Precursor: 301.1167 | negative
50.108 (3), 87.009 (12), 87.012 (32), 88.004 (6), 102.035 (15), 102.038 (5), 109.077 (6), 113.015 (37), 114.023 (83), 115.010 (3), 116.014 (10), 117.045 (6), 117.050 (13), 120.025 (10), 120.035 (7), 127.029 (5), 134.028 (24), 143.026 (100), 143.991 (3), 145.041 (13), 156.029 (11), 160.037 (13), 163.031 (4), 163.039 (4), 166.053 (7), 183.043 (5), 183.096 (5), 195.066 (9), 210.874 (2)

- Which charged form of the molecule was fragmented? [M-H]-
- What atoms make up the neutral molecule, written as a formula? C14H17F3N2O2
- Top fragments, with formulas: 160.037 C7H5F3N-; 145.041 C8H5N2O-; 120.025 C7H3FN-; 117.045 C7H5N2-; 116.014 C7H2NO-; 114.023 C7H2N2-; 113.015 C7HN2-; 102.035 C7H4N-
- Structure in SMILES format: CC1(C)OCCC1NC(=O)Cc1cnccc1C(F)(F)F
- What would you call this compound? N-(2,2-dimethyloxolan-3-yl)-2-[4-(trifluoromethyl)pyridin-3-yl]acetamide
- Which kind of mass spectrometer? Bruker timsTOF Pro 2
- Which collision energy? 60 eV
- CCS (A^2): 168.7
